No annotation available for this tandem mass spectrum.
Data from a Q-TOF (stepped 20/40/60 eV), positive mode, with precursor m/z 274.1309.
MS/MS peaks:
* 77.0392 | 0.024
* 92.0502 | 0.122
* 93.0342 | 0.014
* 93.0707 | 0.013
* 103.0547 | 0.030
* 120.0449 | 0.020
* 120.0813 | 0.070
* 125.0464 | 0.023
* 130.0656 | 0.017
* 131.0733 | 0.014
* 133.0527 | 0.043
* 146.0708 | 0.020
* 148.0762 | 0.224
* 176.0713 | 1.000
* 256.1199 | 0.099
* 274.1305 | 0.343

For [M+H]+ the neutral molecule weighs 274.1309 - 1.0073 = 273.1236.
18 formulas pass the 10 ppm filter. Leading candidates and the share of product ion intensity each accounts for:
C8H18F3N5S +0.4 ppm, 61%
C13H15N5O2 +3.8 ppm, 100%
C8H16ClN9 +7.0 ppm, 91%
C8H15F4N5O +8.6 ppm, 81%
m/z 256.1199 fits C13H15N5O2 (as C13H14N5O+) and rules out C8H16ClN9.
Most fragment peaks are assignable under C13H15N5O2, so it is kept (+3.8 ppm, RDBE 9).
Key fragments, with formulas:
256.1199 C13H14N5O+, loss of water (H2O)
176.0713 C10H10NO2+, loss of C3H6N4
148.0762 C9H10NO+, loss of C4H6N4O
120.0813 C8H10N+, loss of C5H6N4O2
92.0502 C6H6N+, loss of C7H10N4O2
Portions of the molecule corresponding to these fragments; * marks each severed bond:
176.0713 *C(=O)c1cccc(NC(=O)CC)c1
148.0762 *c1cccc(NC(=O)CC)c1
92.0502 *Nc1cccc(*)c1
With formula C13H15N5O2, the structure that explains the spectrum is N(C(=O)c1cccc(NC(=O)CC)c1)c1ncnn1C.
